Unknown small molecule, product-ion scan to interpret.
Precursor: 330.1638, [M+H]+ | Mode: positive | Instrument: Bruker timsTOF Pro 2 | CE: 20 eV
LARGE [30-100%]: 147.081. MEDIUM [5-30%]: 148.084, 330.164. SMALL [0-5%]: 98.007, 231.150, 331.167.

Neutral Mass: 329.1562
Fragments: 147.081 C10H11O+
Formula: C18H23N3OS
Rdbe: 9
Smiles: CC(C)c1ccc(C(=O)N2CCN(Cc3cncs3)CC2)cc1
